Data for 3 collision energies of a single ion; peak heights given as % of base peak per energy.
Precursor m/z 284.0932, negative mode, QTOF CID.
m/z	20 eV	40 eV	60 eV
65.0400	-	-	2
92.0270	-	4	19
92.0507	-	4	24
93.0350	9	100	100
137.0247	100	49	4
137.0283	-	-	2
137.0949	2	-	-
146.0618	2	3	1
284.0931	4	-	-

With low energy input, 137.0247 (C7H5O3-) is the prominent product ion; with high energy input, 93.0350 (C6H5O-) is.
1. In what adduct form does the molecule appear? [M-H]-
2. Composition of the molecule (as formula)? C16H15NO4
3. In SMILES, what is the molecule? CC(OC(=O)c1cccc(O)c1)C(=O)Nc1ccccc1
